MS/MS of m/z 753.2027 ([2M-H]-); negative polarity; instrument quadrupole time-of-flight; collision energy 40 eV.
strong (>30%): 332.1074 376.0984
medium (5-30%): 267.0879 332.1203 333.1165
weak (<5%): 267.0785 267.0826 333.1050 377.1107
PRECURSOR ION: C34H37N6O10S2-
FORMULA: C17H19N3O5S
RDBE: 10
SMILES: Cc1c(C(=O)O)cnn1-c1ccc(C(=O)N(C)C2CCS(=O)(=O)C2)cc1
